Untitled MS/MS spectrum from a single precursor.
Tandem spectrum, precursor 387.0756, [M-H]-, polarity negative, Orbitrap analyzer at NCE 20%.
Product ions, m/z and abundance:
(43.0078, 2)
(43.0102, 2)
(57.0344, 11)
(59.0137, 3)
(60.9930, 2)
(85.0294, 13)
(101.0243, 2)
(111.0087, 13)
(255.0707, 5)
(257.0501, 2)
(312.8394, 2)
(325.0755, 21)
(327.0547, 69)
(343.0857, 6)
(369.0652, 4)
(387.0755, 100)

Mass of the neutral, [M-H]- basis: 387.0756 + 1.0073 = 388.0829 Da
Formula: C18H22Cl2O5, -4.0 ppm, RDBE 7 (one of 96 candidates at 5 ppm).
Product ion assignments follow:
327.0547 C16H17Cl2O3-, loss of acetic acid (C2H4O2)
325.0755 C17H19Cl2O2-, loss of CH2O3
111.0087 C5H3O3-, loss of C13H18Cl2O2
85.0294 C4H5O2-, loss of C14H16Cl2O3
57.0344 C3H5O-, loss of C15H16Cl2O4
The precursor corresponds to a C18H22Cl2O5 species with structure O=C(O)CC1(O)CC(CCCCCCc2ccc(Cl)cc2Cl)OC1=O.
